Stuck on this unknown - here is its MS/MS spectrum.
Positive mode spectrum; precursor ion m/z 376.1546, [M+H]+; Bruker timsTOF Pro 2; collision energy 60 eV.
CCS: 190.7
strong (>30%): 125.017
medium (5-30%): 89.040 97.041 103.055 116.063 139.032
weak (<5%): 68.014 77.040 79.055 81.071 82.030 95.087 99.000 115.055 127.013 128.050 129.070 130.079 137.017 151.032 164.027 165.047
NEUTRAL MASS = 375.1462
PRECURSOR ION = C18H23ClN5O2+
FRAGMENTS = 151.032 C9H8Cl+; 139.032 C8H8Cl+; 130.079 C10H10+; 125.017 C7H6Cl+; 116.063 C9H8+; 115.055 C9H7+; 103.055 C8H7+; 89.040 C7H5+
DIAGNOSTIC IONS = 125.017 = chlorobenzyl
FORMULA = C18H22ClN5O2
RDBE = 10
GROUPS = amide; benzene ring; aryl chloride
NAME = 1-(carbamoylmethyl)-N-{[1-(3-chlorophenyl)cyclohexyl]methyl}-1H-1,2,3-triazole-4-carboxamide
SMILES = NC(=O)Cn1cc(C(=O)NCC2(c3cccc(Cl)c3)CCCCC2)nn1
